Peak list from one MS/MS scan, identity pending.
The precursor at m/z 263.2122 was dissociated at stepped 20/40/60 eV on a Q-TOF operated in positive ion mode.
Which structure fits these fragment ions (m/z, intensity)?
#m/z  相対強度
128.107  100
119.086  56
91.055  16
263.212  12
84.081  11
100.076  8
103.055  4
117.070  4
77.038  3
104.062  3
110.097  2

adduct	[M+H]+
formula	C16H26N2O
smiles	Cc1ccc(CNC2CCCN(CCO)C2)c(C)c1
